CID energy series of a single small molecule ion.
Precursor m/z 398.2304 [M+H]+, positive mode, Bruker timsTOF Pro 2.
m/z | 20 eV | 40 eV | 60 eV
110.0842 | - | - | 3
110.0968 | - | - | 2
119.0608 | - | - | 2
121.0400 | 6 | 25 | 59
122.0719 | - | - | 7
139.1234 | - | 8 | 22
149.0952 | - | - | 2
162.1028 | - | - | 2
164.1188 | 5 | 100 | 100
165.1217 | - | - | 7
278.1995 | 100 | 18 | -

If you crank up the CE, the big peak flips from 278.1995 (C14H24N5O+) to 164.1188 (C9H14N3+).
- What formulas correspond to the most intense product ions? 278.1995 C14H24N5O+; 164.1188 C9H14N3+; 139.1234 C8H15N2+; 121.0400 C6H5N2O+
- Chemical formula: C20H27N7O2
- Enter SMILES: Cc1cc(N2CCCC(N3CCN(C(=O)Nc4ccncc4)CC3)C2=O)n(C)n1
